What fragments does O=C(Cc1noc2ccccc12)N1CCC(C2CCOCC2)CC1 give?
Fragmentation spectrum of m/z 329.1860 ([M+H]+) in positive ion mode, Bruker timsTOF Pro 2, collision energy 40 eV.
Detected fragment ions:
77.0390 7
104.0502 6
132.0453 50
160.0403 9
170.1549 100
329.1868 6
CCS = 185.4
